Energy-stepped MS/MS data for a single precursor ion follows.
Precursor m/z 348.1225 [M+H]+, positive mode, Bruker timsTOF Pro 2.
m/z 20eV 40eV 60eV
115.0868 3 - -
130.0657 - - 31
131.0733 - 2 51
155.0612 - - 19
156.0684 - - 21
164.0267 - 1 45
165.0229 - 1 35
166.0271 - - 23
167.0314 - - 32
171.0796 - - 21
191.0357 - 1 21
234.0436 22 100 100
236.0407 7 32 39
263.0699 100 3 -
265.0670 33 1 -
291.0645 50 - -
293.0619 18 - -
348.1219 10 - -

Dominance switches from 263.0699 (C12H12ClN4O+) to 234.0436 (C11H9ClN3O+) across the collision energy range.
{"formula": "C16H18ClN5O2", "smiles": "CCN1CN(C(=O)Nc2cc(C)n(-c3cccc(Cl)c3)n2)CC1=O"}
